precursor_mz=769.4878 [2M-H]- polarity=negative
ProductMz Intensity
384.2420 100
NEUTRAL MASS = 385.2478
FORMULA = C21H31N5O2
INSTRUMENT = Bruker timsTOF Pro 2
COLLISION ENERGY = 20/40/60 eV combined
CCS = 275.2
